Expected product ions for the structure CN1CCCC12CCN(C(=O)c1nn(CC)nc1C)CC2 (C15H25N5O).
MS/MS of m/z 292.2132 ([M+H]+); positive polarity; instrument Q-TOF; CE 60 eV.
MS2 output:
S, >30%: 110.0354	138.0668
M, 5-30%: 79.0544	77.0389	91.0544
W, <5%: 108.0813
